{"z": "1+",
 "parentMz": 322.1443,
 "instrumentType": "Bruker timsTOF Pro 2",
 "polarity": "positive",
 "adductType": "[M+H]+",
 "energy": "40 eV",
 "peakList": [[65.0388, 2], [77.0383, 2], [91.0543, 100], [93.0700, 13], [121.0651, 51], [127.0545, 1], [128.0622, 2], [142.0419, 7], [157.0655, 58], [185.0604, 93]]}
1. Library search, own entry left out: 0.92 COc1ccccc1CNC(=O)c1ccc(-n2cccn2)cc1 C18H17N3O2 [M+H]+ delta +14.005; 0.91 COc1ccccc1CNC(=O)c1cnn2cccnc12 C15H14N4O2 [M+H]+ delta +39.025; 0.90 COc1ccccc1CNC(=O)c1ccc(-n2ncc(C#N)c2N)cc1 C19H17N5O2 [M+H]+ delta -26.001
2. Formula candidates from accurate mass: C20H19NO3 (+1.7 ppm), C9H21F2N3O7 (+7.1 ppm), C14H24ClNO5 (+8.5 ppm), C15H17F2N5O (-9.6 ppm); 38 CHNOPSFCl formulas within 10 ppm
3. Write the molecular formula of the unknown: C20H19NO3
4. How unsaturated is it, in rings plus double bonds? 12
5. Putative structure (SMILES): COc1ccc2cc(C(=O)NCc3ccccc3OC)ccc2c1
